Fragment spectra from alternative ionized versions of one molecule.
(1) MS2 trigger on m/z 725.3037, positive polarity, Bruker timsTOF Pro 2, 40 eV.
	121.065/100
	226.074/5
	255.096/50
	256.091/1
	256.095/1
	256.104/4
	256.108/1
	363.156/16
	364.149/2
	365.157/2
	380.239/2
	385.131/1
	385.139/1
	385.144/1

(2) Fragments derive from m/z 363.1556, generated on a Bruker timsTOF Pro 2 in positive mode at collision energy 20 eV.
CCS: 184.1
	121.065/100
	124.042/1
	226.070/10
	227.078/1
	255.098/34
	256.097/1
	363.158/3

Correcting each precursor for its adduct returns 362.1482 from 725.3037 as [2M+H]+; 362.1483 from 363.1556 as [M+H]+.
- Formula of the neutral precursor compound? C18H22N2O6
- Annotated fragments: from the [M+H]+ precursor, 255.098 C11H15N2O5+; 226.070 C10H12NO5+; 121.065 C8H9O+
- Deduced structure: COc1ccc(CN2CC(C(=O)N3CCOC(C(=O)O)C3)CC2=O)cc1
